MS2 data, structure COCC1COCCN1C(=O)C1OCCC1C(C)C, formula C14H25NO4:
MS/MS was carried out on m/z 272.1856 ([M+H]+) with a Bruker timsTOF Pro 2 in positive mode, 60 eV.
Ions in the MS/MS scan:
w [up to 5%]: m/z 70.067 [C4H8N+],77.041 [C6H5+],82.068 [C5H8N+]
m [5 to 30%]: m/z 67.055 [C5H7+],71.050 [C4H7O+],79.056 [C6H7+],91.054 [C7H7+],93.070 [C7H9+],98.060 [C5H8NO+],128.071 [C6H10NO2+]
s [over 30%]: m/z 83.086 [C6H11+],95.086 [C7H11+]
